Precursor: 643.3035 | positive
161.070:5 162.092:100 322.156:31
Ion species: [2M+H]+. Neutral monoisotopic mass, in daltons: 321.1477. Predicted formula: C19H19N3O2. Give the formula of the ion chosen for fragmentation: C38H39N6O4+. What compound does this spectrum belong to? N-[(2R,3S)-2-(pyridin-4-yl)oxan-3-yl]-1H-indole-5-carboxamide. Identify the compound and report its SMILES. O=C(NC1CCCOC1c1ccncc1)c1ccc2[nH]ccc2c1. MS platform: Bruker timsTOF Pro 2. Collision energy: 40 eV. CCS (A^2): 253.2.
